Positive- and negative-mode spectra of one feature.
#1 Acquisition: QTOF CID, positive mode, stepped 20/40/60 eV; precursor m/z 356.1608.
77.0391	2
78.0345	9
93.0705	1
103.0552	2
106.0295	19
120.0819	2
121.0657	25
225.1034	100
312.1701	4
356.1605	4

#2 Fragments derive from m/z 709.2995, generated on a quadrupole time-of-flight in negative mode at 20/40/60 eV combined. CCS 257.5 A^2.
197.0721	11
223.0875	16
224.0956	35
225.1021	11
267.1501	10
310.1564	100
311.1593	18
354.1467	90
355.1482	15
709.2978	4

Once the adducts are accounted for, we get 355.1535 from 356.1608 as [M+H]+; 355.1534 from 709.2995 as [2M-H]-.
Determine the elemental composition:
C19H21N3O4
Fragment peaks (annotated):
from the [2M-H]- precursor, 354.1467 C19H20N3O4-, 310.1564 C18H20N3O2-, 223.0875 C14H11N2O-, 197.0721 C12H9N2O-
What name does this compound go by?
2,2-dimethyl-2-({1-[4-(pyridine-4-amido)phenyl]ethyl}carbamoyl)acetic acid
Elucidated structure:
CC(NC(=O)C(C)(C)C(=O)O)c1ccc(NC(=O)c2ccncc2)cc1
